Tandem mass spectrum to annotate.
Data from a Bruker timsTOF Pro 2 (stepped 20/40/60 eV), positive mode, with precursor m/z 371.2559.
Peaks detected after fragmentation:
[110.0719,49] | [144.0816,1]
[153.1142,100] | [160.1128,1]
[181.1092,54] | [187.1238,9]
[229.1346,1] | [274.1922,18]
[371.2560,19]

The [M+H]+ assignment implies a neutral mass of 371.2559 - 1.0073 = 370.2486 Da.
There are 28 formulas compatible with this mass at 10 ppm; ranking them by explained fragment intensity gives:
C20H30N6O +1.4 ppm, 100%
C17H31FN6O2 -1.7 ppm, 88%
C18H35N4O2P -3.1 ppm, 88%
C17H34N6OS -7.7 ppm, 88%
C19H34N2O5 +5.0 ppm, 87%
We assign C20H30N6O, which fits the MS/MS peaks best (+1.4 ppm; RDBE = 9).
Main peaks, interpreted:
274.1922 C16H24N3O+, loss of C4H7N3
187.1238 C12H15N2+, loss of C8H16N4O
181.1092 C8H13N4O+, loss of C12H18N2
153.1142 C7H13N4+, loss of C13H18N2O
110.0719 C5H8N3+, loss of C15H23N3O
Q: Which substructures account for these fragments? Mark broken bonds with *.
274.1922 *CN(C)CC(=O)N1CCN(c2cccc(C)c2C)CC1
187.1238 *N1CCN(c2cccc(C)c2C)CC1
181.1092 *C(=O)CN(C)Cc1nnc(C)n1C
153.1142 *CN(C)Cc1nnc(C)n1C
The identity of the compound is Cc1cccc(N2CCN(C(=O)CN(C)Cc3nnc(C)n3C)CC2)c1C, formula C20H30N6O.
